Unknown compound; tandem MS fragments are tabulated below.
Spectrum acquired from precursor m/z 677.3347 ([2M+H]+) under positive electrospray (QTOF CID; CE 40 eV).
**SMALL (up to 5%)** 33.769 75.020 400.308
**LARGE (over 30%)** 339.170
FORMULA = C20H22N2O3
SMILES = CC(=O)Nc1cccc(C(=O)N2CCC(c3ccc(O)cc3)CC2)c1
